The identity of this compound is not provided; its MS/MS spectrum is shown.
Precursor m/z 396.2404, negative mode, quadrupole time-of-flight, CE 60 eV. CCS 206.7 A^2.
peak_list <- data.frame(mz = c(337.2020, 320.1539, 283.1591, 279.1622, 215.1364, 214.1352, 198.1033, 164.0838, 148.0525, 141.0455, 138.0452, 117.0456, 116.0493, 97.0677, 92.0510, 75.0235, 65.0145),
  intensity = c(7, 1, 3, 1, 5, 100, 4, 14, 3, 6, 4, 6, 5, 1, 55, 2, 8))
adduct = [M-H]-
formula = C22H31N5O2
smiles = CNC(=O)C1CCCCN1CC(=O)Nc1cc(C(C)(C)C)nn1-c1ccccc1
